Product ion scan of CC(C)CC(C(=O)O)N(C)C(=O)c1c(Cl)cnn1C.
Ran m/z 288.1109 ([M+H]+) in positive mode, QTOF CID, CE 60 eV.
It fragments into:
above 30% of base peak: 143.0014 [C5H4ClN2O+]; 80.0379 [C4H4N2+]; 87.9953; 117.0223 [C4H6ClN2+]
5-30%: 73.9799; 75.9959; 88.0393 [C3H6NO2+]; 101.9986 [C3H3ClN2+]; 79.0302; 115.0076 [C4H4ClN2+]
below 5%: 69.0722; 161.1060; 128.0144; 101.0040
